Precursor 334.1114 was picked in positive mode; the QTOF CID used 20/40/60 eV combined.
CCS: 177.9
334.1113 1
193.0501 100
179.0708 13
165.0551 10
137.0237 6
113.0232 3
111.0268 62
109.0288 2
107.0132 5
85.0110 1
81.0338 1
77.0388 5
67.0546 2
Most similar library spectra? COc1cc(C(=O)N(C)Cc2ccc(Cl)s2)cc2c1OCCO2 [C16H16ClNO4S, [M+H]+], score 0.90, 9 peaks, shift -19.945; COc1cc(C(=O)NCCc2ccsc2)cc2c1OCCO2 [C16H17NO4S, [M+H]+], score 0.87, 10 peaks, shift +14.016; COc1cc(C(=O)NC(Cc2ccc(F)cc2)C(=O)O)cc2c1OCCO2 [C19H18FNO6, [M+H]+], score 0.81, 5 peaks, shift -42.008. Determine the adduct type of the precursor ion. [M+H]+. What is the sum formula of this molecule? C17H19NO4S. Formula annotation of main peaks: 193.0501 C10H9O4+, 179.0708 C10H11O3+, 165.0551 C9H9O3+, 137.0237 C7H5O3+, 111.0268 C6H7S+, 107.0132 C6H3O2+, 77.0388 C6H5+. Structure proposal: c1(CN(C)C(=O)c2cc(OC)c3c(c2)OCCO3)sccc1C.
